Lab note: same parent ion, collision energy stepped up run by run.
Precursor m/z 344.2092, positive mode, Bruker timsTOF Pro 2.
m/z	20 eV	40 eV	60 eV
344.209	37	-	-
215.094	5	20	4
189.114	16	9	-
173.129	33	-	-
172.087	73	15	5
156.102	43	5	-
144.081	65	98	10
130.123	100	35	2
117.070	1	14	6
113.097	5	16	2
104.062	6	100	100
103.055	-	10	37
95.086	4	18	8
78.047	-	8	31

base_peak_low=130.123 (C7H16NO+); base_peak_high=104.062 (C8H8+)
1. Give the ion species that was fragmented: [M+H]+
2. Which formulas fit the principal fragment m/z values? 215.094 C11H11N4O+; 189.114 C10H13N4+; 173.129 C8H17N2O2+; 172.087 C10H10N3+; 156.102 C8H14NO2+; 130.123 C7H16NO+; 113.097 C7H13O+; 104.062 C8H8+
3. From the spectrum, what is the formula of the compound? C18H25N5O2
4. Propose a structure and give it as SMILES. CC(NC(=O)NCCC1CCCCO1)c1ccc(-n2ccnn2)cc1
5. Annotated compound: 3-[2-(oxan-2-yl)ethyl]-1-{1-[4-(1H-1,2,3-triazol-1-yl)phenyl]ethyl}urea
